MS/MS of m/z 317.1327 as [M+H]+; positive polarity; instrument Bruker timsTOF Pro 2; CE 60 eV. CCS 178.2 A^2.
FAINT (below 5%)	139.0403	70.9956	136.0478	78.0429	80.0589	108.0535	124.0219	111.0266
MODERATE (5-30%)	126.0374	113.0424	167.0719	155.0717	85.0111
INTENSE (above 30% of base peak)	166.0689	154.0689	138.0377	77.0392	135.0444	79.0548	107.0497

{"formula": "C17H20N2O2S", "rdbe": "9", "groups": "amide; phenol; benzene ring; thiazole", "smiles": "Cc1ccc(O)c(C(=O)NCCc2nc3c(s2)CCCC3)c1"}
